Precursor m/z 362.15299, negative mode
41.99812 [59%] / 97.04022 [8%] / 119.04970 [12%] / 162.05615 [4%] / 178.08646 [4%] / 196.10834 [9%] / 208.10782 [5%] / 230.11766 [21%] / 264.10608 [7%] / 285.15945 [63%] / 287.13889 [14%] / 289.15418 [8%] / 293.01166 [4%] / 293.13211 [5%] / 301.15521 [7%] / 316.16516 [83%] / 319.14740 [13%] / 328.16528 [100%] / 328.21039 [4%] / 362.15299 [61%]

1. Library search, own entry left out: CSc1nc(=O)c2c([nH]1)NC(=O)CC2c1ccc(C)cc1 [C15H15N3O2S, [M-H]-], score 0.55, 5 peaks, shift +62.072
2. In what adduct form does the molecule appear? [M-H]-
3. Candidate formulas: C16H27FNO5P (-2.3 ppm), C14H27ClN5O2P (+3.2 ppm), C18H25N3O3S (-3.8 ppm); 34 CHNOPSFCl formulas within 5 ppm
4. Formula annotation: C18H25N3O3S
5. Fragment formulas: 328.16528 C18H22N3O3-; 316.16516 C17H22N3O3-; 285.15945 C17H21N2O2-; 230.11766 C14H16NO2-; 41.99812 CNO-
6. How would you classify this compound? Organoheterocyclic compounds / Biotin and derivatives
7. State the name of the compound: Biotinyl tyramide
8. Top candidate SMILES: O=C(CCCCC1SCC2NC(=O)NC21)NCCc1ccc(O)cc1
9. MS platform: Orbitrap ID-X
10. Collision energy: NCE 30%
